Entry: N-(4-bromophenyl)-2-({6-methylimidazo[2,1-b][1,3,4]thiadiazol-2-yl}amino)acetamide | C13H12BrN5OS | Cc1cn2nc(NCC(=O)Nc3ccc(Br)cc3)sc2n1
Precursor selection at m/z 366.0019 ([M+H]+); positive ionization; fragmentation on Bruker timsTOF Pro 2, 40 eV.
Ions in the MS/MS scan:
BIG PEAKS (30-100%) | 167.0394
MID-SIZE PEAKS (5-30%) | 86.0058; 113.0174
SMALL PEAKS (0-5%) | 156.0234
